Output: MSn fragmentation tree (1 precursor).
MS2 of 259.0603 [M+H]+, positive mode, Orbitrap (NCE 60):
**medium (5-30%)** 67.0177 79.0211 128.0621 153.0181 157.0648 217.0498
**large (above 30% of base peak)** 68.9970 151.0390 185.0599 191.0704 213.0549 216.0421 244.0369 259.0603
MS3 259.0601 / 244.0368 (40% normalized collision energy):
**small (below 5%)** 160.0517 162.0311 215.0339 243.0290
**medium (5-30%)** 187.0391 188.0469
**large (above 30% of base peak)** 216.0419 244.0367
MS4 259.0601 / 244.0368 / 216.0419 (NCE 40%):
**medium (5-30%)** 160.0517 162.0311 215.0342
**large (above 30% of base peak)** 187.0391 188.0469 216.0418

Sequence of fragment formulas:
C14H11O5+, minus CH3 gives C13H8O5+, minus CO gives C12H8O4+
1. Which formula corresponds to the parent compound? C14H10O5
2. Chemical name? Norlichexanthone
3. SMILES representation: c1c(O)cc(O)c2c(=O)c3c(C)cc(O)cc3oc12
4. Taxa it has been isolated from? Penicillium griseofulvum, Penicillium concentricum, Penicillium canescens
